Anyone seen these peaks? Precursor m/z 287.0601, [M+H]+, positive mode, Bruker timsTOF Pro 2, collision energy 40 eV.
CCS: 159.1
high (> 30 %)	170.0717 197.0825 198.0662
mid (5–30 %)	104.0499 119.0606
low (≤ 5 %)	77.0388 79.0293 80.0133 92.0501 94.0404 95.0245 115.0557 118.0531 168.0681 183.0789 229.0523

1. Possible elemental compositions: C13H10N4O2S (+1.3 ppm), C9H16ClFN2O3S (-9.1 ppm), C6H10F3N6O2P (-9.3 ppm); 49 CHNOPSFCl formulas within 10 ppm
2. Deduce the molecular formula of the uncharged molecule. C13H10N4O2S
3. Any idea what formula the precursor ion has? C13H11N4O2S+
4. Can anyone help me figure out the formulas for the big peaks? 229.0523 C11H9N4S+, 197.0825 C11H9N4+
5. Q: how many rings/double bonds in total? 11
6. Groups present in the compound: carboxylic acid; thioether; benzene ring
7. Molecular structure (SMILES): O=C(O)CSc1ccc2nnc(-c3ccccc3)n2n1
